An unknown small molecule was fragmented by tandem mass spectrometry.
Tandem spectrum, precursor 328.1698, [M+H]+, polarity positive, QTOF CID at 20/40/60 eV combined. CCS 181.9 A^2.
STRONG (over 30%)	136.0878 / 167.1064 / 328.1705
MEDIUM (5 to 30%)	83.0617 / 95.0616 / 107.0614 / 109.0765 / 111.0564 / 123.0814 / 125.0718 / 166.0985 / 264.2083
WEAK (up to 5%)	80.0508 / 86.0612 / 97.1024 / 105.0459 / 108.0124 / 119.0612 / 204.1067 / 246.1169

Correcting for [M+H]+, the parent compound comes out at 328.1698 - 1.0073 = 327.1625 Da.
35 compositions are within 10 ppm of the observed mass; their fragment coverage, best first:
C15H25N3O3S +2.6 ppm, 100%
C15H22FN3O4 +9.4 ppm, 96%
C13H19F2N7O +1.9 ppm, 94%
C12H21N7O4 -9.1 ppm, 91%
C16H18FN7 +5.4 ppm, 83%
Highest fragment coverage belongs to C15H25N3O3S, which deviates by +2.6 ppm and has RDBE 5.
Product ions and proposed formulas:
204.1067 C9H18NO2S+, loss of C6H8N2O
166.0985 C8H12N3O+, loss of C7H14O2S
136.0878 C7H10N3+, loss of C8H16O3S
125.0718 C6H9N2O+, loss of C9H17NO2S
111.0564 C5H7N2O+, loss of C10H19NO2S
109.0765 C6H9N2+, loss of C9H17NO3S
107.0614 C6H7N2+, loss of C9H19NO3S
95.0616 C5H7N2+, loss of C10H19NO3S
83.0617 C4H7N2+, loss of C11H19NO3S
Bond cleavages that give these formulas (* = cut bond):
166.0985 *N1CCOC(c2cnn(C)c2)C1
111.0564 *OC(*)c1cnn(C)c1
109.0765 *CC(*)c1cnn(C)c1
107.0614 *CC(*)c1cnn(C)c1
Verdict: Cn1cc(C2CN(S(=O)(=O)CC3CCCCC3)CCO2)cn1 (formula C15H25N3O3S).
